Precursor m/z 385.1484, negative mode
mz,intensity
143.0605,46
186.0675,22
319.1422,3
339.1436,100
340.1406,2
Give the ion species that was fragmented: [M+HCOO]-. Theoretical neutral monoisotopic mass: 340.1511. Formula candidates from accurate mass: C19H18F2N4 (+0.7 ppm), C16H19F3N4O (-2.6 ppm), C8H20F4N6O4 (+5.8 ppm), C12H24N2O9 (+5.9 ppm); 56 CHNOPSFCl formulas within 10 ppm. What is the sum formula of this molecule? C16H19F3N4O. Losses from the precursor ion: CH2O2 (formic acid from the adduct) to 339.1436. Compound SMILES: CC(NC(=O)N1CCCC(C(F)(F)F)C1)c1nc2ccccc2[nH]1. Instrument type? Bruker timsTOF Pro 2. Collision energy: stepped 20/40/60 eV. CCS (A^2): 257.6.
